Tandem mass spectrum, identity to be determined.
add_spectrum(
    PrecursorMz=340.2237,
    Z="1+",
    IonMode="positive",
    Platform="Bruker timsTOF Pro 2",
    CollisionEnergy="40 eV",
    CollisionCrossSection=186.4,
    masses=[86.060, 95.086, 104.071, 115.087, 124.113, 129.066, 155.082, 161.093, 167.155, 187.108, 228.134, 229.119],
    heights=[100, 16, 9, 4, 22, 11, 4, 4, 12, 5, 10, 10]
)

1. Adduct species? [M+H]+
2. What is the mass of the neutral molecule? 339.2158
3. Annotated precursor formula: C17H30N3O4+
4. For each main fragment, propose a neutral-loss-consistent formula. 124.113 C8H14N+, 95.086 C7H11+, 86.060 C4H8NO+
5. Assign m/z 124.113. C8H14N+
6. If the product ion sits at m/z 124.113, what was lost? C9H16N2O4
7. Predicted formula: C17H29N3O4
8. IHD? 5
9. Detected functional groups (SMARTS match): ester, amide, methoxy, tertiary amine, piperazine
10. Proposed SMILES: O(C)C(=O)CCNC(=O)CN1CCN(C(C)=O)C2(CCCCC2)C1
